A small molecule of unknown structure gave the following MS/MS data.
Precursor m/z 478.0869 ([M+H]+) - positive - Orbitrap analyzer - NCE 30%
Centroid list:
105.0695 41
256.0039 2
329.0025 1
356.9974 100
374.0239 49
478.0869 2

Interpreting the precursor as [M+H]+ gives M = 478.0869 - 1.0073, i.e. 477.0796 Da.
Searched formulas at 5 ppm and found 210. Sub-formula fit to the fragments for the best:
C20H12F5N7S +0.2 ppm, 100%
C21H18Cl2F5N3 -0.4 ppm, 100%
C17H16N7O8P -0.4 ppm, 100%
C21H21Cl2N5O2S +0.7 ppm, 100%
Tied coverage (C21H21Cl2N5O2S / C20H12F5N7S). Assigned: C21H21Cl2N5O2S | +0.7 ppm | RDBE 13
Formulas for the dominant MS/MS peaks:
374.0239 C13H14Cl2N5O2S+, loss of C8H8
356.9974 C13H11Cl2N4O2S+, loss of C8H11N
105.0695 C8H9+, loss of C13H13Cl2N5O2S
Candidate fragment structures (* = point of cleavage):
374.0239 *NC(=O)CSc1nnc(CC(=O)Nc2ccc(Cl)c(Cl)c2)n1C
356.9974 *C(=O)CSc1nnc(CC(=O)Nc2ccc(Cl)c(Cl)c2)n1C
105.0695 *C(C)c1ccccc1
Structure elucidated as CC(NC(=O)CSc1nnc(CC(=O)Nc2ccc(Cl)c(Cl)c2)n1C)c1ccccc1; its formula is C21H21Cl2N5O2S.
